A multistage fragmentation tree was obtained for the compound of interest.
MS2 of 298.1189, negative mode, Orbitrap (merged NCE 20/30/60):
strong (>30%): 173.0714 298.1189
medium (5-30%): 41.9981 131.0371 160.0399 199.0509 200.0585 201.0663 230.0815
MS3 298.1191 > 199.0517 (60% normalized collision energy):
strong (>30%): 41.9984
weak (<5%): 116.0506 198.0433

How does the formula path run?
C16H16N3O3- -(C5H9NO)-> C11H7N2O2-
Fragmented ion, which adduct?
[M-H]-
Which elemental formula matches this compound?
C16H17N3O3
What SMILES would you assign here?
O=C(Nc1c(C)noc1-c1ccccc1)C1CCNC(=O)C1
